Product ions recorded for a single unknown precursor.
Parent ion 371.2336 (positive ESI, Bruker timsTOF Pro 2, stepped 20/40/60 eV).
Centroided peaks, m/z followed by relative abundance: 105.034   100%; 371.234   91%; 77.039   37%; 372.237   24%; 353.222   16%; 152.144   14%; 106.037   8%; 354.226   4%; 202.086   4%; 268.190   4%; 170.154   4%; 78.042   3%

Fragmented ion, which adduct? [M+H]+. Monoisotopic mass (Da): 370.2256. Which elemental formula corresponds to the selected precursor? C22H31N2O3+. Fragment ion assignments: 353.222 C22H29N2O2+; 105.034 C7H5O+; 77.039 C6H5+. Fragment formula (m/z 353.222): C22H29N2O2+. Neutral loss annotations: H2O (water) to 353.222. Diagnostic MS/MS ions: 105.034 = benzoyl, 77.039 = phenyl. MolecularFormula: C22H30N2O3. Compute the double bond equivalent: 9. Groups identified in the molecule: amide; alcohol; benzene ring; piperidine; pyrrolidine. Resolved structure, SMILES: O=C(c1ccccc1)N1CCC(C(=O)N2CCC(O)C(C3CCCC3)C2)C1. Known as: rac-(3R,4R)-1-(1-benzoylpyrrolidine-3-carbonyl)-3-cyclopentylpiperidin-4-ol.
